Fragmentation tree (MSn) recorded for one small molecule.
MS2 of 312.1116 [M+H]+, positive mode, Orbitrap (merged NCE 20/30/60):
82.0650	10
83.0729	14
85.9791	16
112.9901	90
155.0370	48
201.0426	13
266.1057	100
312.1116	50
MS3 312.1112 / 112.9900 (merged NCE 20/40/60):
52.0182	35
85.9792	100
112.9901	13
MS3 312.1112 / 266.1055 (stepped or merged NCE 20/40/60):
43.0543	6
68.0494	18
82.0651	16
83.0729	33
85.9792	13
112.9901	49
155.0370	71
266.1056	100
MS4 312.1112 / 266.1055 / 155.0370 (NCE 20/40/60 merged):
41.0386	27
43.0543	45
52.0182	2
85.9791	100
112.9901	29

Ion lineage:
C14H19ClN3O3+, minus C10H17NO3 gives C4H2ClN2+
C14H19ClN3O3+, minus CH2O2 gives C13H17ClN3O+, minus C6H9NO gives C7H8ClN2+
Q: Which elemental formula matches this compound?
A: C14H18ClN3O3
Q: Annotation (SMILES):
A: CC(C)c1ncc(Cl)c(C(=O)N2CCC(C)(C(=O)O)C2)n1
